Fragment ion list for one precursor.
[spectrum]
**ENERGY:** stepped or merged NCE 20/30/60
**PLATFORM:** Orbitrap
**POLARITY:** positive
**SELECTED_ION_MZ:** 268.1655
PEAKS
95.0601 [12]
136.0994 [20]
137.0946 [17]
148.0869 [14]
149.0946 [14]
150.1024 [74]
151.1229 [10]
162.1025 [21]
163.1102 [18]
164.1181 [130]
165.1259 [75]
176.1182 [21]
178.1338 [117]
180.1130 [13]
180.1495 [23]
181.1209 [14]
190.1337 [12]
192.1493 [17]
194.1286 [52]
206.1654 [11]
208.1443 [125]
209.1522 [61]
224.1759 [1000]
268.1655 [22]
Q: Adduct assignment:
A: [M+H]+
Q: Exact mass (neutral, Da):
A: 267.1583
Q: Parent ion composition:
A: C13H22N3O3+
Q: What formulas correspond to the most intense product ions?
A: 224.1759 C12H22N3O+, 208.1443 C11H18N3O+, 178.1338 C10H16N3+, 165.1259 C9H15N3+, 164.1181 C9H14N3+
Q: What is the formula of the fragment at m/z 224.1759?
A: C12H22N3O+
Q: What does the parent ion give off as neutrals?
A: CO2 (carbon dioxide) to 224.1759
Q: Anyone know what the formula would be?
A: C13H21N3O3
Q: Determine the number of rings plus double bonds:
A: 5
Q: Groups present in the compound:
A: carboxylic acid, alcohol, aniline nitrogen, pyrimidine
Q: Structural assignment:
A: C(C)(C)(C)c1cc(N(CC)CCO)nc(C(=O)O)n1
